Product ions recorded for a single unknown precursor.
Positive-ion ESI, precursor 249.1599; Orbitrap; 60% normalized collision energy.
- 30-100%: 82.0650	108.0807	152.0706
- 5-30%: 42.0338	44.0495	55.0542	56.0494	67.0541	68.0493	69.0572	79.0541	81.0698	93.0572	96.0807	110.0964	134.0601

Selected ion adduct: [M+H]+. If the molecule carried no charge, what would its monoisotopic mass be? 248.1525. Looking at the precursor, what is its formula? C14H21N2O2+. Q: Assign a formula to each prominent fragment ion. 152.0706 C8H10NO2+; 134.0601 C8H8NO+; 110.0964 C7H12N+; 108.0807 C7H10N+; 96.0807 C6H10N+; 82.0650 C5H8N+; 81.0698 C6H9+; 56.0494 C3H6N+. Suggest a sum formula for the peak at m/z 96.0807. C6H10N+. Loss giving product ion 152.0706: C6H11N. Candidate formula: C14H20N2O2. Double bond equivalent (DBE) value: 6. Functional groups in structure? carboxylic acid; tertiary amine; piperidine. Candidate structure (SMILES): Cc1cc(C(=O)O)c(C)n1C1CN2CCC1CC2.
